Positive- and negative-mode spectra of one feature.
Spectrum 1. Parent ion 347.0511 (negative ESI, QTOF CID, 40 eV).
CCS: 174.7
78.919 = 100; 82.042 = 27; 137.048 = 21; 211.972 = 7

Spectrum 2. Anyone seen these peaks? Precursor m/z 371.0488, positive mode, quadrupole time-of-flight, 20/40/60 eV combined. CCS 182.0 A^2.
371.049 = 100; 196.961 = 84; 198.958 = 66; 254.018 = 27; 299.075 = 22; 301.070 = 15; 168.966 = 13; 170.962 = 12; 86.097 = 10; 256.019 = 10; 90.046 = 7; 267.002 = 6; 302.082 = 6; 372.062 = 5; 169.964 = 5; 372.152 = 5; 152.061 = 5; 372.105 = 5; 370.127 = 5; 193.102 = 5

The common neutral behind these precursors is 348.0584 from 347.0511 as [M-H]-, 348.0596 from 371.0488 as [M+Na]+.
Formula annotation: C15H17BrN4O
Identify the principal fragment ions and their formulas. from the [M-H]- precursor, 211.972 C8H7BrNO-; 137.048 C5H5N4O-; 82.042 C3H4N3-; 78.919 Br-
Which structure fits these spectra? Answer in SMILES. Cc1c(Br)cccc1C(=O)NCCc1nncn1C1CC1
